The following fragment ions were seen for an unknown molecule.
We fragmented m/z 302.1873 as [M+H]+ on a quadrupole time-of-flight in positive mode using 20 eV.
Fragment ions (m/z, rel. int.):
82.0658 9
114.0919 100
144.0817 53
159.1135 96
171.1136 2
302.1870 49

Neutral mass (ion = [M+H]+): 302.1873 - 1.0073 = 301.1800 Da.
Within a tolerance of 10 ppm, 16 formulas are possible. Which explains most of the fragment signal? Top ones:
C14H24FN3O3 -0.5 ppm, 80%
C15H28NO3P -2.2 ppm, 42%
C8H25FN7O2P +2.9 ppm, 96%
C17H23N3O2 +3.3 ppm, 100%
C14H27N3O2S -7.9 ppm, 80%
Fragment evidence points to C17H23N3O2; deviation +3.3 ppm, 8 rings plus double bonds.
Which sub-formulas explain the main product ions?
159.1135 C7H15N2O2+, loss of C10H9N
144.0817 C10H10N+, loss of C7H14N2O2
114.0919 C6H12NO+, loss of C11H12N2O
82.0658 C5H8N+, loss of C12H16N2O2
Bond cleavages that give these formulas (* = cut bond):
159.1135 *NC(=O)C1CC(OC)CN1C
144.0817 *CCc1cc2ccccc2[nH]1
114.0919 *C1CC(OC)CN1C
82.0658 *C1CC(*)N(C)C1
The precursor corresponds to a C17H23N3O2 species with structure COC1CC(C(=O)NCCc2cc3ccccc3[nH]2)N(C)C1.
